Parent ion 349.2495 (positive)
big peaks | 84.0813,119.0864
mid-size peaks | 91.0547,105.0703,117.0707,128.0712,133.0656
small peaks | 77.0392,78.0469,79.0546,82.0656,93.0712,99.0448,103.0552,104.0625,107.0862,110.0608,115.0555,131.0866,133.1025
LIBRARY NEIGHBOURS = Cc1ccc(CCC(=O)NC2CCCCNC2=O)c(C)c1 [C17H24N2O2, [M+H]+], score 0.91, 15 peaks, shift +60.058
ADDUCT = [M+H]+
FORMULA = C20H32N2O3
SMILES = C1CC(OCCO)CCN1C(=O)NCC(C)(C)c1ccc(C)cc1C
INSTRUMENT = Bruker timsTOF Pro 2
COLLISION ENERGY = 60 eV
CCS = 183.7
